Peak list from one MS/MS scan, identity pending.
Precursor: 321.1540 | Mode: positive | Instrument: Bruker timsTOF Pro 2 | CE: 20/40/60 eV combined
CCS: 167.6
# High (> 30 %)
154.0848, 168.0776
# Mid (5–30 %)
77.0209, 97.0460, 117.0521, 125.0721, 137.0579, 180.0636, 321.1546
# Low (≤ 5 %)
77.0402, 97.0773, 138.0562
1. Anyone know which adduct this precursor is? [M+H]+
2. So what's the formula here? C13H19F3N4O2
3. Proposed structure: Cc1noc(CCCNC(=O)N2CCCC(C(F)(F)F)C2)n1
